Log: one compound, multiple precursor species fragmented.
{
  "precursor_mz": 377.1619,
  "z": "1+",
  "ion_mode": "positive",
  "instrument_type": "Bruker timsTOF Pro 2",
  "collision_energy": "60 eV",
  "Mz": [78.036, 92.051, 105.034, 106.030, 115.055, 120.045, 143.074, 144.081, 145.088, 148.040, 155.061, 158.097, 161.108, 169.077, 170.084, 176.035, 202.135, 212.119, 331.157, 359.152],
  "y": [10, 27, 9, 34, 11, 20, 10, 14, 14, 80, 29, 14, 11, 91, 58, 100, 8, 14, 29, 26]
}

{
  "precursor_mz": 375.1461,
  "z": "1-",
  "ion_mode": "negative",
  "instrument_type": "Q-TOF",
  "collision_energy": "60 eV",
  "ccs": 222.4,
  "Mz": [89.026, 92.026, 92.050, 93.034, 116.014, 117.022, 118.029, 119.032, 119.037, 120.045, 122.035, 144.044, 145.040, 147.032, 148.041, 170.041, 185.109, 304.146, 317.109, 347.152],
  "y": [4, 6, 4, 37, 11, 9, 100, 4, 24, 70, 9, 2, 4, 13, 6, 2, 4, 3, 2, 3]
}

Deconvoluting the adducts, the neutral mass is 376.1546 from 377.1619 as [M+H]+, 376.1534 from 375.1461 as [M-H]-.
Formula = C21H20N4O3
Fragments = from the [M+H]+ precursor, 176.035 C9H6NO3+, 170.084 C11H10N2+, 169.077 C11H9N2+, 148.040 C8H6NO2+, 106.030 C6H4NO+
Smiles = Cc1cc(C)cc(-n2nc(NC(=O)c3ccc4c(c3)OCC(=O)N4)cc2C)c1
